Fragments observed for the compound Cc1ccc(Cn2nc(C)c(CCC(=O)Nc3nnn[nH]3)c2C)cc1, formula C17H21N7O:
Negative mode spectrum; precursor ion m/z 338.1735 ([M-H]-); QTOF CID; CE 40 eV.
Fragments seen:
LARGE (30-100%)	295.1569
MEDIUM (5-30%)	84.0323 148.0644
SMALL (0-5%)	149.0717
Collision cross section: 183.3
